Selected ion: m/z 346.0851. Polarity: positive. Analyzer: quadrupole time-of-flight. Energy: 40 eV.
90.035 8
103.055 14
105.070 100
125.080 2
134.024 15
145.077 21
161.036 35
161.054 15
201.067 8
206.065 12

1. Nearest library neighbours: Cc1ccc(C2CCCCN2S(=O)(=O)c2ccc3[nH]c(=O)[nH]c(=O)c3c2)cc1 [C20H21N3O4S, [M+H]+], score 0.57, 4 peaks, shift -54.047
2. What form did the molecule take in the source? [M+H]+
3. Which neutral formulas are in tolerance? C16H15N3O4S (-1.5 ppm), C11H10F3N7O3 (-5.5 ppm), C17H13F2N3OS (+8.9 ppm); 94 CHNOPSFCl formulas within 10 ppm
4. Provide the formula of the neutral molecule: C16H15N3O4S
5. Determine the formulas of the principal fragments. 161.036 C8H5N2O2+; 105.070 C8H9+; 103.055 C8H7+
6. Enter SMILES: c1c(C)cccc1CNS(=O)(=O)c1ccc2[nH]c(=O)[nH]c(=O)c2c1
